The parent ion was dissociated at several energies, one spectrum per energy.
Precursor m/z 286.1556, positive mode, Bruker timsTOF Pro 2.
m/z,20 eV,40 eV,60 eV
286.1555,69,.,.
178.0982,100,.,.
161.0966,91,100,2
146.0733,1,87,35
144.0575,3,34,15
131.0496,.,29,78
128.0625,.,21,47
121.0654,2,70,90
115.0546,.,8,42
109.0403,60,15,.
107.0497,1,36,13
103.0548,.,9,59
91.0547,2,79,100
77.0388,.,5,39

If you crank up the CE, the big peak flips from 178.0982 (C9H12N3O+) to 91.0547 (C7H7+).
1. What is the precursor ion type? [M+H]+
2. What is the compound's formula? C16H19N3O2
3. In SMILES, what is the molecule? COc1ccc(C2CCCN2c2nc(C3CC3)no2)cc1
